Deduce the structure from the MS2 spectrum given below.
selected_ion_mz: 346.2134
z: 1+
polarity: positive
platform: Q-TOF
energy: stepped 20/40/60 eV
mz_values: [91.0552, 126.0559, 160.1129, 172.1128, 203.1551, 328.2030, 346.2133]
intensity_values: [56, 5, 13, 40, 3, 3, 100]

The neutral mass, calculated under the [M+H]+ assumption, is 346.2134 - 1.0073 = 345.2061 Da.
Considering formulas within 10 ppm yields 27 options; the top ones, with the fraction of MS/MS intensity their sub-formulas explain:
C19H27N3O3 +2.6 ppm, 100%
C17H24FN7 -4.6 ppm, 93%
C13H28N7O2P +5.5 ppm, 67%
C24H27NO -9.1 ppm, 91%
Peak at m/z 126.0559: consistent with C6H8NO2+ from C19H27N3O3, impossible for C17H24FN7.
Result: C19H27N3O3 explains the most MS/MS signal at +2.6 ppm, RDBE 8.
So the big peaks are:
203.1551 C13H19N2+, loss of C6H9NO3
172.1128 C12H14N+, loss of C7H14N2O3
160.1129 C11H14N+, loss of C8H14N2O3
126.0559 C6H8NO2+, loss of C13H20N2O
91.0552 C7H7+, loss of C12H21N3O3; benzyl/tropylium
Substructure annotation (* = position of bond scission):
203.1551 *N(C)CC1(*)CCN(Cc2ccccc2)C1
172.1128 *CC1(*)CCN(Cc2ccccc2)C1
160.1129 *C1(*)CCN(Cc2ccccc2)C1
126.0559 *C(=O)C1(C(=O)NC)CC1
Conclusion: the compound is CNC(=O)C1(C(=O)N(C)CC2(O)CCN(Cc3ccccc3)C2)CC1, formula C19H27N3O3.
